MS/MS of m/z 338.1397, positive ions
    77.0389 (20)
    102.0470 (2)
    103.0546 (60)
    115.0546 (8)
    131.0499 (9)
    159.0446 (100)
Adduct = [M+H]+
Formula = C20H19NO4
Precursor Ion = C20H20NO4+
Smiles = Cc1c(C(=O)NCC(C)(C(=O)O)c2ccccc2)oc2ccccc12
Instrument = Bruker timsTOF Pro 2
Collision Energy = 60 eV
Ccs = 178.4
